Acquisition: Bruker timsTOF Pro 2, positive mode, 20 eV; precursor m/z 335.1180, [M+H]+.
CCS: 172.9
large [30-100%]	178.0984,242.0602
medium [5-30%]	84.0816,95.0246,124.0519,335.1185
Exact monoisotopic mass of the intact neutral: 334.1100
Possible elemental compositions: C15H18N4O3S (+2.3 ppm), C14H21Cl2FN4 (-6.0 ppm), C12H20Cl2N6O (+9.5 ppm); 79 CHNOPSFCl formulas within 10 ppm
What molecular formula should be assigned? C15H18N4O3S
Composition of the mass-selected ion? C15H19N4O3S+
Top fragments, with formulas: 242.0602 C9H12N3O3S+, 178.0984 C9H12N3O+, 84.0816 C5H10N+
Key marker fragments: 84.0816 = tetrahydropyridinium (piperidine type)
Tentative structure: O=C(c1cc[nH]n1)N1CCCC(S(=O)(=O)Nc2ccccc2)C1
